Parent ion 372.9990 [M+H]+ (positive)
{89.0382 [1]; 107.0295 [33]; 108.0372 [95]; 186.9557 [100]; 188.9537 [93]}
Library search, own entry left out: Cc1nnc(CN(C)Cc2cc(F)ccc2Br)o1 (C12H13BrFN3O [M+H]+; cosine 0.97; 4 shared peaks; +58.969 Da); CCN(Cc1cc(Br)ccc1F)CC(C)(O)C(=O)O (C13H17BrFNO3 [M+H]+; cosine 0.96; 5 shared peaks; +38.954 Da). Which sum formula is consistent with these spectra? C17H10BrFN2O2. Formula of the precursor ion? C17H11BrFN2O2+. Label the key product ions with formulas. 186.9557 C7H5BrF+; 108.0372 C7H5F+; 107.0295 C7H4F+. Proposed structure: O=c1c2oc3ccccc3c2ncn1Cc1ccc(Br)cc1F. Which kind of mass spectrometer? Bruker timsTOF Pro 2. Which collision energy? 60 eV. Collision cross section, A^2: 176.9.
